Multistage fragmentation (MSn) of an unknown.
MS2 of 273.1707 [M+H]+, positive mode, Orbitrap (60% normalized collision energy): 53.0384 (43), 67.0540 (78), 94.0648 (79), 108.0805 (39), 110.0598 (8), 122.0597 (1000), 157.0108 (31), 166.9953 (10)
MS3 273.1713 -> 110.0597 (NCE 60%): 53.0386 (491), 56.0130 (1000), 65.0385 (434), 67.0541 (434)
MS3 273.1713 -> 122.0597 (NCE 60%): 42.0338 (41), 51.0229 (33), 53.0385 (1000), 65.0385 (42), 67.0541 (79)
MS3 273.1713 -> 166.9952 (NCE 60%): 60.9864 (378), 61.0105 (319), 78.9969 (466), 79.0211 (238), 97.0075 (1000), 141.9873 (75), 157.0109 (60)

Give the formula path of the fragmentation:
C15H21N4O+ -(C9H13N3)-> C6H8NO+
C15H21N4O+ -(C8H13N3)-> C7H8NO+
FORMULA: C15H20N4O
SMILES: Cc1ccc(C(=O)N2CCC(n3ccnc3)CC2)n1C
